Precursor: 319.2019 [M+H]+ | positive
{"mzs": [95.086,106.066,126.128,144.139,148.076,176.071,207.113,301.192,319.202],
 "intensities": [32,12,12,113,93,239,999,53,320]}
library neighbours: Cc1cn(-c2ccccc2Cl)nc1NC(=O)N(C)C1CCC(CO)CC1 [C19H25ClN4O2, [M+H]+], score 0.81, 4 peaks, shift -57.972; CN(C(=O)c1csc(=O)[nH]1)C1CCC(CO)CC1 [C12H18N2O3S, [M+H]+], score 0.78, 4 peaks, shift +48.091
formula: C18H26N2O3
smiles: CC(=O)Nc1ccc(CC(=O)N(C)C2CCC(CO)CC2)cc1
instrument: Bruker timsTOF Pro 2
collision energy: 20 eV
ccs: 185.9
